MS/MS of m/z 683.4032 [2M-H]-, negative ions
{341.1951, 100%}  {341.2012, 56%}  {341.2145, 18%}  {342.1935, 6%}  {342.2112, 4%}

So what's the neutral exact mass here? 342.2056. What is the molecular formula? C19H26N4O2. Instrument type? Bruker timsTOF Pro 2. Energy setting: 40 eV. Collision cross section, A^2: 262.4.
